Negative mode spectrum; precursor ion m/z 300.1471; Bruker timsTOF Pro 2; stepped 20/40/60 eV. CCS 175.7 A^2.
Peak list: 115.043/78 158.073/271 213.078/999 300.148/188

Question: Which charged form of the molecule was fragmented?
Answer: [M-H]-
Question: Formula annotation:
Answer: C15H19N5O2
Question: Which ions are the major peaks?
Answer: 213.078 C11H9N4O-; 158.073 C9H8N3-
Question: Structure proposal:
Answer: O=C(NCCc1nc(-c2ccccc2)n[nH]1)N1CCOCC1
Question: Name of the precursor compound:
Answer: N-[2-(3-phenyl-1H-1,2,4-triazol-5-yl)ethyl]morpholine-4-carboxamide
